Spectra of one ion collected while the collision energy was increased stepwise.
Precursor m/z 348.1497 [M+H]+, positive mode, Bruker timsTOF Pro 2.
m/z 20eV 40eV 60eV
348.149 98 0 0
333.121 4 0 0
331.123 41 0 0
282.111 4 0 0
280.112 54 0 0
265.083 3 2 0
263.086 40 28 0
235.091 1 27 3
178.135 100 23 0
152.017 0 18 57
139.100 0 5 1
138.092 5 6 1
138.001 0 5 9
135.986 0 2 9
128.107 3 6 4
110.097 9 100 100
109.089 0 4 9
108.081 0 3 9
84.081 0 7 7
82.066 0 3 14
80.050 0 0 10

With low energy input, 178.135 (C10H16N3+) is the prominent product ion; with high energy input, 110.097 (C7H12N+) is.
Formula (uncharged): C16H21N5O2S. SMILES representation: CC(C(=O)Nc1sccc1C(N)=O)N1CCCC1Cn1cccn1.
